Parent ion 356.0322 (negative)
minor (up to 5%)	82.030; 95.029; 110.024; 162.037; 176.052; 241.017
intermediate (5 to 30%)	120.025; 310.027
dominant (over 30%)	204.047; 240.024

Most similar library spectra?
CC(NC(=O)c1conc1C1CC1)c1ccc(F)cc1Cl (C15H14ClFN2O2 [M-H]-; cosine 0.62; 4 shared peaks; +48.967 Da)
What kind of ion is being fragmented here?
[M+HCOO]-
Mass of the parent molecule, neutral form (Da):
311.0336
Write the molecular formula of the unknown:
C12H10ClF4NO2
Major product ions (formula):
310.027 C12H9ClF4NO2-, 240.024 C11H8ClFNO2-, 204.047 C11H7FNO2-
Write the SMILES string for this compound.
O=C(c1ccc(F)cc1Cl)N1CCC(O)(C(F)(F)F)C1
Instrument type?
Bruker timsTOF Pro 2
Collision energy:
stepped 20/40/60 eV
Collision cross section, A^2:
175.2
